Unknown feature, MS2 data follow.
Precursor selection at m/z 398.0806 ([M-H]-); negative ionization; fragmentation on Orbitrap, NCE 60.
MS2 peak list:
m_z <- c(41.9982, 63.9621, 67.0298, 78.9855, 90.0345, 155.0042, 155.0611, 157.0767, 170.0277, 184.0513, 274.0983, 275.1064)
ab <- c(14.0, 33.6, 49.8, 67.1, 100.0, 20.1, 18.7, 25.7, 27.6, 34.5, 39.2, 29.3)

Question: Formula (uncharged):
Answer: C19H17N3O5S
Question: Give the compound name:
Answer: 3-methanesulfonyl-5-{4-[(1H-pyrazol-1-yl)methyl]benzamido}benzoic acid
Question: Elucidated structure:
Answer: CS(=O)(=O)c1cc(NC(=O)c2ccc(Cn3cccn3)cc2)cc(C(=O)O)c1
